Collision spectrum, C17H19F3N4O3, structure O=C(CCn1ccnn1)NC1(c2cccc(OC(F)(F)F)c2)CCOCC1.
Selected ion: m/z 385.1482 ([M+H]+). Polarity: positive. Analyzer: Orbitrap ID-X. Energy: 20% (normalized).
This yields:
{(72.0441 : 10) (124.0501 : 2) (141.0768 : 100) (151.0751 : 7) (245.0783 : 13)}
